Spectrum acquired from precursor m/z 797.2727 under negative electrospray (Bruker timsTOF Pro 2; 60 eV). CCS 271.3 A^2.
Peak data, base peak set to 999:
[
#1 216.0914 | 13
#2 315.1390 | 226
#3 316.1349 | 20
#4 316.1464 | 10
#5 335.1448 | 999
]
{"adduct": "[2M-H]-", "formula": "C21H22FN3O2S", "name": "4-fluoro-2-{1-[3-(methanesulfinylmethyl)benzoyl]piperidin-4-yl}-1H-1,3-benzodiazole", "smiles": "CS(=O)Cc1cccc(C(=O)N2CCC(c3nc4c(F)cccc4[nH]3)CC2)c1"}
